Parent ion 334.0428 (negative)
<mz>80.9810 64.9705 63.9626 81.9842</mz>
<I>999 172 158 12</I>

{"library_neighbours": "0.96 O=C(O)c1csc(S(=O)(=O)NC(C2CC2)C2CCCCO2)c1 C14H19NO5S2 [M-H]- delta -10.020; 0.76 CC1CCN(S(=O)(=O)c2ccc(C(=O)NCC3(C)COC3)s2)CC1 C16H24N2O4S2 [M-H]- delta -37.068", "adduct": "[M-H]-", "neutral_mass": "335.0497", "candidate_formulas": "C23H10ClN (-0.3 ppm), C12H17NO6S2 (+1.0 ppm), C21H6FN3O (+1.8 ppm), C14H19Cl2NO2S (-3.8 ppm); 94 CHNOPSFCl formulas within 10 ppm", "formula": "C12H17NO6S2", "groups": "carboxylic acid; methoxy; sulfonamide; morpholine; thiophene", "smiles": "COCCC1COCCN1S(=O)(=O)c1cc(C(=O)O)cs1", "instrument": "Bruker timsTOF Pro 2", "collision_energy": "60 eV", "ccs": "173.8"}
